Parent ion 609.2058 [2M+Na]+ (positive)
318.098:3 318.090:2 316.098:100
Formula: C15H19NO3S
Precursor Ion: C30H38N2NaO6S2+
Instrument: Bruker timsTOF Pro 2
Collision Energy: 20 eV
Ccs: 242.8
